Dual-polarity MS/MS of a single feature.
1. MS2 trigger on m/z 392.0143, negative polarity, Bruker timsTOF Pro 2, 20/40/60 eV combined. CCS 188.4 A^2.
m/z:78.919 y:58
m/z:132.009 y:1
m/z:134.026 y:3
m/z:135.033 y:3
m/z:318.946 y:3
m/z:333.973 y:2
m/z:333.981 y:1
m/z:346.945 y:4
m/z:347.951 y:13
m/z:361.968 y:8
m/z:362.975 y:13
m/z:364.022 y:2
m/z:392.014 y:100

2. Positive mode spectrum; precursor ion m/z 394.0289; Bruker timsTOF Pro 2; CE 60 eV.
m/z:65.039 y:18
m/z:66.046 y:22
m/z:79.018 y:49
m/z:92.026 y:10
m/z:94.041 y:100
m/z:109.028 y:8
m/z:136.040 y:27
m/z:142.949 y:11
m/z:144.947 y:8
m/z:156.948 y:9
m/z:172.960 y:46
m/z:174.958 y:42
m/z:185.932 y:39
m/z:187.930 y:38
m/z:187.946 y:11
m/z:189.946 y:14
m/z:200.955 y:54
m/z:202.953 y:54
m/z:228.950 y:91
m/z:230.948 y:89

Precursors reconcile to 393.0216 from 392.0143 as [M-H]-, 393.0216 from 394.0289 as [M+H]+.
Formula	C17H16BrNO5
Fragments	from the [M+H]+ precursor, 228.950 C8H6BrO3+, 200.955 C7H6BrO2+, 172.960 C6H6BrO+, 94.041 C6H6O+, 79.018 C5H3O+
Smiles	CCOc1c(Br)cc(C(=O)Nc2ccc3c(c2)OCO3)cc1OC
Name	N-(1,3-dioxaindan-5-yl)-3-bromo-4-ethoxy-5-methoxybenzamide
